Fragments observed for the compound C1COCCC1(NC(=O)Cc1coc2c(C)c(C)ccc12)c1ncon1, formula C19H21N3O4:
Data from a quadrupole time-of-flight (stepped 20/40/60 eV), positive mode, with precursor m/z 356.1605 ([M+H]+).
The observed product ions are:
peaks <- data.frame(mz = c(159.081, 123.056, 170.093, 153.067, 356.161, 204.103, 187.076, 91.055, 116.063, 100.076, 141.067, 131.086, 115.055, 216.103, 286.145, 129.070, 161.097),
  abundance = c(100, 30, 29, 29, 16, 12, 10, 8, 8, 8, 7, 7, 5, 4, 3, 2, 2),
  label = c("C11H11O+", "C6H7N2O+", "C7H12N3O2+", "C7H9N2O2+", "C19H22N3O4+", "C12H14NO2+", "C12H11O2+", NA, "C9H8+", "C5H10NO+", "C6H9N2O2+", "C10H11+", "C9H7+", "C13H14NO2+", "C17H20NO3+", "C10H9+", "C11H13O+"))
CCS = 179.6
